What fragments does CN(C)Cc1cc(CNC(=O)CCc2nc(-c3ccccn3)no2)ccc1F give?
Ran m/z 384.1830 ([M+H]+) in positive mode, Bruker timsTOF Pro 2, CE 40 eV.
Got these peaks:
peak_list = [(339.1251, 7, "C18H16FN4O2+"), (240.0941, 4), (235.0881, 3), (220.0876, 44, "C11H11FN3O+"), (174.0671, 6), (138.0690, 2), (136.0568, 100, "C8H7FN+"), (135.0492, 4, "C8H6FN+"), (123.0614, 28, "C8H8F+"), (120.0566, 5), (109.0455, 3, "C7H6F+"), (105.0705, 4), (105.0455, 6)]
